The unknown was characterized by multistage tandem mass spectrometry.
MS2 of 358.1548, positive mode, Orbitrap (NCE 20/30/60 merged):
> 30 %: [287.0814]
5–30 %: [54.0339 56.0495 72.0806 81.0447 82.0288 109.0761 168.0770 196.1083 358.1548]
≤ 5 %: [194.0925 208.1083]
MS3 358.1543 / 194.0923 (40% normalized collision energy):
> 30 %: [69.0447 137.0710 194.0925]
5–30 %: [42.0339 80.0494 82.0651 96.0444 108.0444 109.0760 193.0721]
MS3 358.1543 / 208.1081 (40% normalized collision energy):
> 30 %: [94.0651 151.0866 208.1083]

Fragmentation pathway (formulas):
C14H24N5O4S+, minus C5H12N2O2S gives C9H12N3O2+
C14H24N5O4S+, minus C4H10N2O2S gives C10H14N3O2+
Q: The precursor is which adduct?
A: [M+H]+
Q: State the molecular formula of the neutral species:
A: C14H23N5O4S
Q: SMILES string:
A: Cn1c(N2CCC(NS(=O)(=O)N3CCCC3)C2)cc(=O)n(C)c1=O
